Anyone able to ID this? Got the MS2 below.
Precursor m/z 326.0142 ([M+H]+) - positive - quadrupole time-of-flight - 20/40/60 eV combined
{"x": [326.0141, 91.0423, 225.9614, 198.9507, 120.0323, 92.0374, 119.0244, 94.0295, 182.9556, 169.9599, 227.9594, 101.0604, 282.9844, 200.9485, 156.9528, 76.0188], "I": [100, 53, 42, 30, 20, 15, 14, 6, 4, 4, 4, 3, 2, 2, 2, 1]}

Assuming [M+H]+, what neutral mass results? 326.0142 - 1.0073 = 325.0069 Da.
Elemental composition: C12H12BrN3O3, +2.2 ppm, RDBE 8.
My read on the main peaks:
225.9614 C7H5BrN3O+, loss of C5H8O2
120.0323 C6H4N2O+, loss of C6H9BrNO2
119.0244 C6H3N2O+, loss of C6H10BrNO2
92.0374 C5H4N2+, loss of C7H9BrNO3
Each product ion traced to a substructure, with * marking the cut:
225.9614 *c1nnc(-c2ccncc2Br)o1
In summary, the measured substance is COC1(c2nnc(-c3ccncc3Br)o2)CCOC1, of composition C12H12BrN3O3.
